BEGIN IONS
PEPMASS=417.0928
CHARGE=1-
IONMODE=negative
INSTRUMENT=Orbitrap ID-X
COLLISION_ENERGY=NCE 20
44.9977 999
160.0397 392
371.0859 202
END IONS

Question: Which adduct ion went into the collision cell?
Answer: [M+HCOO]-
Question: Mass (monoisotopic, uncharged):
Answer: 372.0944
Question: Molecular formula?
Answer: C19H17FN2O3S
Question: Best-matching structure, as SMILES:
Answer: COc1cccc(CNC(=O)CSc2ncc(-c3ccc(F)cc3)o2)c1
